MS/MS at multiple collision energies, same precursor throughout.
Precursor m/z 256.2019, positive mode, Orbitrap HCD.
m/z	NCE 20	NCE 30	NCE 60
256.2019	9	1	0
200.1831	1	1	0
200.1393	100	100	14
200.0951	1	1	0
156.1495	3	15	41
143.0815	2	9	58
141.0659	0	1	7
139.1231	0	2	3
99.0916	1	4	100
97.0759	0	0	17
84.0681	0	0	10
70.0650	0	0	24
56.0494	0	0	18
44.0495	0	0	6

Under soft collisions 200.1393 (C9H18N3O2+) leads; under hard collisions 99.0916 (C5H11N2+) leads.
Question: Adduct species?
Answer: [M+H]+
Question: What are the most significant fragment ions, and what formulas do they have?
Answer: 200.1393 C9H18N3O2+, 156.1495 C8H18N3+, 143.0815 C6H11N2O2+, 99.0916 C5H11N2+, 97.0759 C5H9N2+, 70.0650 C4H8N+, 56.0494 C3H6N+
Question: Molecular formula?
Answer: C13H25N3O2
Question: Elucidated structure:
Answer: CC(C)(C)OC(=O)N1CCN(CC2CNC2)CC1
